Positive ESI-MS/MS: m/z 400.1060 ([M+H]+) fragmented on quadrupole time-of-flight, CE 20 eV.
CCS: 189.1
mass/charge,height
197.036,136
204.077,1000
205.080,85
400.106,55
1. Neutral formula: C16H16F3N5O2S
2. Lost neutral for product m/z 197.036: C10H9N3O2
3. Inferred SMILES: Cc1csc(N(CC(F)(F)F)C(=O)Cc2c(C)nc3cc(=O)[nH]n3c2C)n1
